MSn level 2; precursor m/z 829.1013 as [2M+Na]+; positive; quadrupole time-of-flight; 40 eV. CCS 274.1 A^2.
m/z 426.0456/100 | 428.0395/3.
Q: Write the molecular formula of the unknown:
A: C19H17NO5S2
Q: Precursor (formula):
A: C38H34N2NaO10S4+
Q: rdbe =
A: 12
